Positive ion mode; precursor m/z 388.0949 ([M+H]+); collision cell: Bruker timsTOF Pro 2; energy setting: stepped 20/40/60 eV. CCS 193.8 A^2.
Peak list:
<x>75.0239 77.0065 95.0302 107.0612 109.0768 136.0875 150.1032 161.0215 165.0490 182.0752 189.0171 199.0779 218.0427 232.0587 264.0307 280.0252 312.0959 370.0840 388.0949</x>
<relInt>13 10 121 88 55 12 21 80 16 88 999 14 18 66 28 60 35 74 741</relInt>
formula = C16H16F3N3O3S
smiles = Cn1cc(C2CS(=O)CCN2C(=O)c2ccc(OC(F)(F)F)cc2)cn1
